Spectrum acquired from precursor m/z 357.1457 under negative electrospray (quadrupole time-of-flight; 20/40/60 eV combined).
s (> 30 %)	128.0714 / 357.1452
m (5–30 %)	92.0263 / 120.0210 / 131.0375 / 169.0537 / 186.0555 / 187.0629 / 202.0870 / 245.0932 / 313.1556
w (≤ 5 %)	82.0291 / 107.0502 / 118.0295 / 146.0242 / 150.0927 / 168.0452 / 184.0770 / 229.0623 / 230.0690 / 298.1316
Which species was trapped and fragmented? [M-H]-
Which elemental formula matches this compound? C19H22N2O5
Give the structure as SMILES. COc1ccc(-c2cnc(CCC(=O)N3CCC(C)(C(=O)O)C3)o2)cc1
